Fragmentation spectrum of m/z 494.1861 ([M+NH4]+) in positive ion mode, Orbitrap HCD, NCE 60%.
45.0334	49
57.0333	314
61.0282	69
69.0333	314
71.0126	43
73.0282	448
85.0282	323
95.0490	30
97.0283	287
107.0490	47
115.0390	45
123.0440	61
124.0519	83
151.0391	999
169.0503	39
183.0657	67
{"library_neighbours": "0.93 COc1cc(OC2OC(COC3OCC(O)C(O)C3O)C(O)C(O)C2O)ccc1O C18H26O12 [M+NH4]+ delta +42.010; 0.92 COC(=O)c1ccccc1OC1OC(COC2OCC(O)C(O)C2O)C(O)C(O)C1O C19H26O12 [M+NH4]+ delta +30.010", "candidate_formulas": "C20H28O13 (-1.5 ppm), C28H20F4N2O (+2.3 ppm), C16H30ClFN4O7S (+3.1 ppm), C10H29Cl2F2N10O3P (+3.3 ppm); 178 CHNOPSFCl formulas within 5 ppm", "formula": "C20H28O13", "fragments": "151.0391 C8H7O3+; 85.0282 C4H5O2+; 73.0282 C3H5O2+", "class": "Carbohydrates and carbohydrate conjugates", "smiles": "COC(=O)c1ccc(OC)cc1OC1OC(COC2OCC(O)C(O)C2O)C(O)C(O)C1O", "name": "Primeverin"}
